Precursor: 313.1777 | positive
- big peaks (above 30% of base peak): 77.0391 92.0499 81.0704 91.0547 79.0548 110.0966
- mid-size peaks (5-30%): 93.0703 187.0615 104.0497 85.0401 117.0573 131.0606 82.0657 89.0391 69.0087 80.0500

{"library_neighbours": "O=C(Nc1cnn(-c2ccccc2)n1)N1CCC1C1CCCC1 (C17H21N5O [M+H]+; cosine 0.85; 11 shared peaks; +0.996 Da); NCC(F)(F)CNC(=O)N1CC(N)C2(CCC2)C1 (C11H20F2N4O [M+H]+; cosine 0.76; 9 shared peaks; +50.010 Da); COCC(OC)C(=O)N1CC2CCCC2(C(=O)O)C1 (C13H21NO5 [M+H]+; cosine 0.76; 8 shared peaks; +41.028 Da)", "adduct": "[M+H]+", "candidate_formulas": "C16H20N6O (+1.8 ppm), C15H24F4O2 (-2.6 ppm), C14H25N4O2P (-3.5 ppm), C10H22F2N6O3 (-5.5 ppm), C10H25ClN6O3 (+8.8 ppm); 31 CHNOPSFCl formulas within 10 ppm", "formula": "C16H20N6O", "fragments": "187.0615 C9H7N4O+; 110.0966 C7H12N+; 93.0703 C7H9+; 92.0499 C6H6N+; 91.0547 C7H7+; 81.0704 C6H9+; 79.0548 C6H7+; 77.0391 C6H5+", "smiles": "NC1CN(C(=O)Nc2cnn(-c3ccccc3)n2)CC12CCC2", "instrument": "Bruker timsTOF Pro 2", "collision_energy": "60 eV", "ccs": "179.7"}
